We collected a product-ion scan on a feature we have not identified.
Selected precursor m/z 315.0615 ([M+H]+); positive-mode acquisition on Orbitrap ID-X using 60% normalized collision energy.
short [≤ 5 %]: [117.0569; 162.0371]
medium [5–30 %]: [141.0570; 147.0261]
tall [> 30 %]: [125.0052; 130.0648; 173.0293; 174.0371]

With [M+H]+ as the ion type, we get M = 315.0615 - 1.0073 = 314.0542.
For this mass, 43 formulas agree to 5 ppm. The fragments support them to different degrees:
C16H14N2OS2 -1.7 ppm, 100%
C13H12F2N2O3S +1.8 ppm, 100%
C8H16ClFN6S2 -2.6 ppm, 79%
C9H11FN8S2 +3.2 ppm, 79%
C8H13ClF2N6OS +4.5 ppm, 100%
Candidate C16H14N2OS2 preferred (-1.7 ppm, RDBE 11); candidates such as C13H12F2N2O3S achieve the same coverage only with more heteroatom kinds.
Identify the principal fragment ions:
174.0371 C10H8NS+, loss of C6H7NOS
173.0293 C10H7NS+, loss of C6H8NOS
125.0052 C6H5OS+, loss of C10H10N2S
Matched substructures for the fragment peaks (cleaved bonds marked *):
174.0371 *Cc1cccnc1-c1cccs1
173.0293 *Cc1cccnc1-c1cccs1
125.0052 *C(=O)c1cc(C)cs1
Note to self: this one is c1c(C)csc1C(=O)NCc1cccnc1-c1cccs1, C16H14N2OS2.
Other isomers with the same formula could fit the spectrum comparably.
